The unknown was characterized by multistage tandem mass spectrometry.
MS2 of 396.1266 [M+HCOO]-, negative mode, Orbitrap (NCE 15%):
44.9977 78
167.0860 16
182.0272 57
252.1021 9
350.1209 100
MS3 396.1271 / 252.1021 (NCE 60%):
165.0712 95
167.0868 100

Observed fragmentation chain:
C22H22NO4S-, minus C6H8O2S gives C16H14NO2-
- Molecular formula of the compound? C21H21NO2S
- Translate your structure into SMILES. Cc1ccsc1C(O)CNC(=O)C(c1ccccc1)c1ccccc1
